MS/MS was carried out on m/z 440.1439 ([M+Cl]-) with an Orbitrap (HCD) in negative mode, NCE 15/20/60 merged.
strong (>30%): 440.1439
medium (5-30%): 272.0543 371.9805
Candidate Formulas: C12H32ClN7O2S2 (-0.6 ppm), C22H25F2NO4 (-1.6 ppm), C18H21F2N7O2 (+5.0 ppm); 57 CHNOPSFCl formulas within 5 ppm
Formula: C22H25F2NO4
Class: Organoheterocyclic compounds > Benzopyrans > 1-benzopyrans
Smiles: OC(CNCC(O)C1CCc2cc(F)ccc2O1)C1CCc2cc(F)ccc2O1
Name: Levonebivolol
